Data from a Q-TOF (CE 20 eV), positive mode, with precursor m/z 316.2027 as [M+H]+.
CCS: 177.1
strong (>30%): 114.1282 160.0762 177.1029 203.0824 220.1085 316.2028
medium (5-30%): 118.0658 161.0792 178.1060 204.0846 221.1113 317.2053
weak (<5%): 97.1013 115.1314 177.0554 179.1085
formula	C18H25N3O2
smiles	CCCC1(CNC(=O)NCC2CC(=O)Nc3ccccc32)CC1
